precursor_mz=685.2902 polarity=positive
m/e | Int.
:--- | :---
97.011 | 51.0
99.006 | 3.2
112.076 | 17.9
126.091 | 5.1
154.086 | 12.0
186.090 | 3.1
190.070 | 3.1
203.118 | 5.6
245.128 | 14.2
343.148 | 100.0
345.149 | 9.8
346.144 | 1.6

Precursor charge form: [2M+H]+. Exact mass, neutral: 342.1402. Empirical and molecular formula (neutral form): C19H22N2O2S. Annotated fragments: 245.128 C14H17N2O2+, 203.118 C12H15N2O+, 190.070 C11H12NS+, 154.086 C8H12NO2+, 126.091 C7H12NO+, 112.076 C6H10NO+, 97.011 C5H5S+. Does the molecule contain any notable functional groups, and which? amide; benzene ring; piperidine; thiophene. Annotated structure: CC(=O)N1CCC(C(=O)N(Cc2ccsc2)c2ccccc2)CC1. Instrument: Bruker timsTOF Pro 2. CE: 20/40/60 eV combined. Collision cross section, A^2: 272.4.
